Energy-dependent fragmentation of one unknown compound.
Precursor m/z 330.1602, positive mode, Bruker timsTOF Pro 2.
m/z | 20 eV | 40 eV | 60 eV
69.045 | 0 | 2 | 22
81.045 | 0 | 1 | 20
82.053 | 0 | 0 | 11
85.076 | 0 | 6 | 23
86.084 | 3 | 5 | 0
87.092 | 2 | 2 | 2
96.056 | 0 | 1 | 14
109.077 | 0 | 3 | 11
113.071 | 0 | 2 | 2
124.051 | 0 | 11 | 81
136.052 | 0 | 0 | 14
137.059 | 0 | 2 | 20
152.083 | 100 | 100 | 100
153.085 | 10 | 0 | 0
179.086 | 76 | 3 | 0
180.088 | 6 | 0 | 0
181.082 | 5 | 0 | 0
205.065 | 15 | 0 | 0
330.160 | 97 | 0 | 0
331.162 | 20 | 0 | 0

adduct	[M+H]+
formula	C13H23N5O3S
smiles	CCc1nn(C)cc1NC(=O)N1CCN(S(=O)(=O)CC)CC1
